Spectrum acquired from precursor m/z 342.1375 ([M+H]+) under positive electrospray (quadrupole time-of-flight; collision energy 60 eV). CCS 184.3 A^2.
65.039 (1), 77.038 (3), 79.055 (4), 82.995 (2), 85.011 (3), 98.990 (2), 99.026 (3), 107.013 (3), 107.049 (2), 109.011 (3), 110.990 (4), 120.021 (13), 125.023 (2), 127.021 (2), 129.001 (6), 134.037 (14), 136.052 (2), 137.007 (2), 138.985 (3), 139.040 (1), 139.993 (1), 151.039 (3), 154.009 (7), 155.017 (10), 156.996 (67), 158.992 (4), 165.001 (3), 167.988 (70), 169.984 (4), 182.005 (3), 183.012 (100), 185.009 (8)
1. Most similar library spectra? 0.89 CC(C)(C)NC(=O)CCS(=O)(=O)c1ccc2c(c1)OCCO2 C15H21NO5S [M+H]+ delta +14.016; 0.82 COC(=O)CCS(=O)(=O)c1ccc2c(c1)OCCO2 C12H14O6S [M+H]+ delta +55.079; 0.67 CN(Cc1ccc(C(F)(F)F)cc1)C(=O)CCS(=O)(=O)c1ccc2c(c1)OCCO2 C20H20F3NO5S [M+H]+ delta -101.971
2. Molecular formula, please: C16H23NO5S
3. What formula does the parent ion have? C16H24NO5S+
4. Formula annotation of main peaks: 183.012 C8H7O3S+; 156.996 C6H5O3S+; 155.017 C7H7O2S+; 134.037 C8H6O2+; 120.021 C7H4O2+
5. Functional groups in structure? amide; sulfone; benzene ring
6. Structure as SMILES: CCC(C)(C)NC(=O)CCS(=O)(=O)c1ccc2c(c1)OCCO2
7. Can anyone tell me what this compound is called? 3-(2,3-dihydro-1,4-benzodioxine-6-sulfonyl)-N-(2-methylbutan-2-yl)propanamide
